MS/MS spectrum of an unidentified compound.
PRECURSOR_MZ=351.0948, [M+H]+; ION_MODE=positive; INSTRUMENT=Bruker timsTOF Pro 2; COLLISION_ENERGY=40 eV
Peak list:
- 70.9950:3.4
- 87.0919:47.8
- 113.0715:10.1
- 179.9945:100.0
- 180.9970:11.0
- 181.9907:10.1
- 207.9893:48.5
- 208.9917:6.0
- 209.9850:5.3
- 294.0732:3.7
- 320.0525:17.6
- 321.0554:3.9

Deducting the [M+H]+ adduct from the precursor gives 351.0948 - 1.0073 = 350.0875 Da.
Elemental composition C15H18N4O2S2 (+1.2 ppm, RDBE 9), picked from 118 formulas within 10 ppm.
Sub-formulas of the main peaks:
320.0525 C14H14N3O2S2+, loss of methylamine (CH5N)
294.0732 C13H16N3OS2+, loss of C2H3NO
207.9893 C9H6NOS2+, loss of C6H13N3O
179.9945 C8H6NS2+, loss of C7H13N3O2
113.0715 C5H9N2O+, loss of C10H10N2OS2
87.0919 C4H11N2+, loss of C11H8N2O2S2
Verdict: CNC(=O)N1CCN(C(=O)Cc2csc(-c3ccsc3)n2)CC1 (formula C15H18N4O2S2).
